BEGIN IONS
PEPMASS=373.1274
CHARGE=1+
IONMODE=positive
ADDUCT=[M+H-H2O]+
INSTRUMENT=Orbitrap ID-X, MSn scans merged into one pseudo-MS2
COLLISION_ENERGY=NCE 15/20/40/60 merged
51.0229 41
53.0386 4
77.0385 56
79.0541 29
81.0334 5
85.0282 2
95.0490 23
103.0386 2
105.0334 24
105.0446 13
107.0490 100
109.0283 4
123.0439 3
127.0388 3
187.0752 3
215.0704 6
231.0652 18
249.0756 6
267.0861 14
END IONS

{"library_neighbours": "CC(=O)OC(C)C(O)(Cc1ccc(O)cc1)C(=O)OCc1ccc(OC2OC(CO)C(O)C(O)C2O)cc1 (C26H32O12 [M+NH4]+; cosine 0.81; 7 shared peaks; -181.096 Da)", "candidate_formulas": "C10H20F2N6O8 (-1.0 ppm), C12H25F2N4O4PS (+1.2 ppm), C15H22F4O7 (+1.3 ppm), C9H24ClFN10S2 (+1.9 ppm), C20H22O8 (-2.0 ppm); 76 CHNOPSFCl formulas within 5 ppm", "formula": "C20H22O8", "precursor_ion": "C20H21O7+", "rdbe": "10", "np_class": "Shikimates and Phenylpropanoids > Phenolic acids (C6-C1) > Simple phenolic acids", "name": "Populin", "smiles": "O=C(OCC1OC(Oc2ccccc2CO)C(O)C(O)C1O)c1ccccc1", "reported_from": "Populus tremuloides, Populus tremula and 2 more"}
